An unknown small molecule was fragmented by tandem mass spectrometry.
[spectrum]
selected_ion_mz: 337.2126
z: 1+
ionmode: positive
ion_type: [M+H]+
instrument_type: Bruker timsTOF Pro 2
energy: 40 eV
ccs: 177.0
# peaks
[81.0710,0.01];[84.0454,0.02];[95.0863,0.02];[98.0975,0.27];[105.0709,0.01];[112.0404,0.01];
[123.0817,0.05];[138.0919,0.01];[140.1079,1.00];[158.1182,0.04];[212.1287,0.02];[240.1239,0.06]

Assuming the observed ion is [M+H]+, M is 337.2126 - 1.0073 = 336.2053 Da.
My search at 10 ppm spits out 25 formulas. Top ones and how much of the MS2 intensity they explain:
C11H28N8O2S -0.8 ppm, 99%
C18H28N2O4 +1.2 ppm, 100%
C12H29N6O3P +4.3 ppm, 99%
C11H25FN8O3 +5.8 ppm, 99%
Candidate C18H28N2O4 preferred (+1.2 ppm, RDBE 6); candidates such as C11H28N8O2S achieve the same coverage only with more heteroatom kinds.
Consistent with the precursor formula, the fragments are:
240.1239 C12H18NO4+, loss of C6H11N
158.1182 C8H16NO2+, loss of C10H13NO2
140.1079 C8H14NO+, loss of C10H15NO3
123.0817 C8H11O+, loss of C10H18N2O3
98.0975 C6H12N+, loss of C12H17NO4
Interpreted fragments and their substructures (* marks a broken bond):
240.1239 *C(=O)CC(*)C(=O)N1CCCCC1CCC(=O)O
158.1182 *N1CCCCC1CCC(=O)O
Assigned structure O=C(O)CCC1CCCCN1C(=O)C1CC(=O)N(C2CCCC2)C1; molecular formula C18H28N2O4.
